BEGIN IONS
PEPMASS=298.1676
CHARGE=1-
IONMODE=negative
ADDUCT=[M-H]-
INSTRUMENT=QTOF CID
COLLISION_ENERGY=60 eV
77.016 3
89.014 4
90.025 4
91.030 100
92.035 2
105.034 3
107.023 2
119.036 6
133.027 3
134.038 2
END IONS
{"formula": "C16H21N5O", "smiles": "O=C(NC1CCCCC12CCCC2)c1ccc2nnnn2c1"}
